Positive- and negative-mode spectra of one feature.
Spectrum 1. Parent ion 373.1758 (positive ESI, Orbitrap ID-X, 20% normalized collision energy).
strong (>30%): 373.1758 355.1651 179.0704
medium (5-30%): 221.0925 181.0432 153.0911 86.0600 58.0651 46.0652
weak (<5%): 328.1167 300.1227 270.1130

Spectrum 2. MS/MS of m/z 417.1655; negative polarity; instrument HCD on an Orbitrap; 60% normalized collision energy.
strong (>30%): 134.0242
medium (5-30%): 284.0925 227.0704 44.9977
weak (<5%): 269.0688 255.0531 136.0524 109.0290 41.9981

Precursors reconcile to 372.1685 from 373.1758 as [M+H]+, 372.1673 from 417.1655 as [M+HCOO]-.
Formula: C20H24N2O5
Fragments: from the [M+HCOO]- precursor, 284.0925 C16H14NO4-, 269.0688 C15H11NO4-, 136.0524 C8H8O2-, 134.0242 C7H4NO2-, 41.9981 CNO-
Smiles: C(=O)(Nc1cccc(OCC(=O)N(C)C)c1)c1cc(OC)c(C)c(OC)c1
